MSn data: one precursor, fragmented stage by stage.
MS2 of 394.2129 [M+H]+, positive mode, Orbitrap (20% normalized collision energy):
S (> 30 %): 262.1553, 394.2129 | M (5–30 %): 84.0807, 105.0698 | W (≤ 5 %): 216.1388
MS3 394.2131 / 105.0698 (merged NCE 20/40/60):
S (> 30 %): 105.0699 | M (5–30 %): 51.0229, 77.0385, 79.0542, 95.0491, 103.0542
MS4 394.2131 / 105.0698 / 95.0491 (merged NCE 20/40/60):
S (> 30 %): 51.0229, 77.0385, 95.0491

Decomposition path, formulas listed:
C23H28N3O3+, minus C15H19N3O3 gives C8H9+
Q: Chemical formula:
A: C23H27N3O3
Q: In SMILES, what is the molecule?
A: O=C(NC1CCN(C(=O)CCc2ccccc2)CC1)c1cc(C2CC2)[nH]c(=O)c1
